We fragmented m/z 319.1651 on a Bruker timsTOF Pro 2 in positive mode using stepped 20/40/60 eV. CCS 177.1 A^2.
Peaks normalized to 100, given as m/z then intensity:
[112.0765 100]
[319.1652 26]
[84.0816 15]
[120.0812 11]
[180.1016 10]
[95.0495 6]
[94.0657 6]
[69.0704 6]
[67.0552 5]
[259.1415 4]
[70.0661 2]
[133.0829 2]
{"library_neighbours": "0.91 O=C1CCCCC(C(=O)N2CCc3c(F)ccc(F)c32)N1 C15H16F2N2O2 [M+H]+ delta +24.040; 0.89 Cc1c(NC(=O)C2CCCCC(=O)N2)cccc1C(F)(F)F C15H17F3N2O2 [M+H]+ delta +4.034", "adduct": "[M+H]+", "formula": "C17H22N2O4", "precursor_ion": "C17H23N2O4+", "fragments": "180.1016 C10H14NO2+, 120.0812 C8H10N+, 112.0765 C6H10NO+, 95.0495 C6H7O+, 94.0657 C6H8N+, 84.0816 C5H10N+, 69.0704 C5H9+, 67.0552 C5H7+", "name": "methyl 2-[4-(7-oxoazepane-2-amido)phenyl]propanoate", "smiles": "COC(=O)C(C)c1ccc(NC(=O)C2CCCCC(=O)N2)cc1"}
